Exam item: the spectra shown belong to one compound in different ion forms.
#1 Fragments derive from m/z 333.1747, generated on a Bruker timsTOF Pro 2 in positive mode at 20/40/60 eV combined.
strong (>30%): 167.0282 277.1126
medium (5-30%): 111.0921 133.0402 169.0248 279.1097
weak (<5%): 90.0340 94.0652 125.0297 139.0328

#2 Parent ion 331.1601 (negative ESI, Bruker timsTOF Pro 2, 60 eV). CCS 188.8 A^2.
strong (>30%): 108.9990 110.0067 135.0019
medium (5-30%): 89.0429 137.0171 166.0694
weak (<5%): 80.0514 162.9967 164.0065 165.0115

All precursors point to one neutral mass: 332.1674 from 333.1747 as [M+H]+; 332.1674 from 331.1601 as [M-H]-.
formula: C17H24N4OS
fragments: from the [M-H]- precursor, 137.0171 C6H5N2S-, 135.0019 C6H3N2S-, 110.0067 C5H4NS-, 108.9990 C5H3NS-, 89.0429 C4H9S-
smiles: c1(SC(C)(C)C)cc(CNC(=O)N2CCC(C#N)CC2)ccn1
name: N-{[2-(tert-butylsulfanyl)pyridin-4-yl]methyl}-4-cyanopiperidine-1-carboxamide
